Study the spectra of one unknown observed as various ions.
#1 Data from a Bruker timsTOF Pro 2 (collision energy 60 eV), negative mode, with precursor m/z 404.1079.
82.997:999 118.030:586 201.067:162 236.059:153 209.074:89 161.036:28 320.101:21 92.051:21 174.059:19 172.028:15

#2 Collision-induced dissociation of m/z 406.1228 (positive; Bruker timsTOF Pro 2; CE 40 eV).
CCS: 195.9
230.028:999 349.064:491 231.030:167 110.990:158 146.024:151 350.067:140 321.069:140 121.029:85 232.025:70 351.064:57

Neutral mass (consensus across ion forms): 405.1152 from 404.1079 as [M-H]-; 405.1155 from 406.1228 as [M+H]+
{"formula": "C22H19N3O3S", "fragments": "from the [M-H]- precursor, 236.059 C14H8N2O2-, 201.067 C11H9N2O2-, 118.030 C7H4NO-, 82.997 C4H3S-", "smiles": "c1csc(C(=O)Nc2ccc(C(=O)Nc3cccc(C(=O)NC4CC4)c3)cc2)c1", "name": "N-(4-{[3-(cyclopropylcarbamoyl)phenyl]carbamoyl}phenyl)thiophene-2-carboxamide"}
